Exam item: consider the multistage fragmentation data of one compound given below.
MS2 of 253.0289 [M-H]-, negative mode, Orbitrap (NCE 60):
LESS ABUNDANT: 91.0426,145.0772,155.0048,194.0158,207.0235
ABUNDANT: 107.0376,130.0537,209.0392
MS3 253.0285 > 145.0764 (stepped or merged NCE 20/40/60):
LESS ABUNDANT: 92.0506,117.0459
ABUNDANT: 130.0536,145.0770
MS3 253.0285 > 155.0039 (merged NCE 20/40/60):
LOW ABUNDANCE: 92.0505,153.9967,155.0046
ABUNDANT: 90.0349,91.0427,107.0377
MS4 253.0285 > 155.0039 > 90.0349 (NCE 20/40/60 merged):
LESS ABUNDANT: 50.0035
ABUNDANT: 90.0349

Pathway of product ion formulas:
C10H9N2O4S- -(CO4S)-> C9H9N2-
C10H9N2O4S- -(C4H4NO2)-> C6H5NO2S- -(HO2S)-> C6H4N-
FORMULA	C10H10N2O4S
SMILES	O=C(O)CCC1=NS(=O)(=O)c2ccccc2N1
